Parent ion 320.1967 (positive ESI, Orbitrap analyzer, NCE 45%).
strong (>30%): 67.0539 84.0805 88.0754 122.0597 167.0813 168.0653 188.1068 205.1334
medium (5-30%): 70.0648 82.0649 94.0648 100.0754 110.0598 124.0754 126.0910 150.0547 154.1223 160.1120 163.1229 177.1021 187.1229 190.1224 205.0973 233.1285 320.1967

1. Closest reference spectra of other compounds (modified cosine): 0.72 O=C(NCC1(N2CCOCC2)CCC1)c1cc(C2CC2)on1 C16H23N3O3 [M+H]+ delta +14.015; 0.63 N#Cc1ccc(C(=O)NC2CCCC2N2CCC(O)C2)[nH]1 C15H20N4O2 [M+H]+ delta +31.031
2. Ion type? [M+H]+
3. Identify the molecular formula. C17H25N3O3
4. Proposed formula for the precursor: C17H26N3O3+
5. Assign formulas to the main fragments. 233.1285 C13H17N2O2+, 205.1334 C12H17N2O+, 167.0813 C8H11N2O2+, 154.1223 C9H16NO+, 122.0597 C7H8NO+, 88.0754 C4H10NO+, 84.0805 C5H10N+, 67.0539 C5H7+
6. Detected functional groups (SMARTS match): amide; tertiary amine; morpholine
7. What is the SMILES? O=C(NCC1(N2CCOCC2)CCC1)c1noc2c1CCCC2
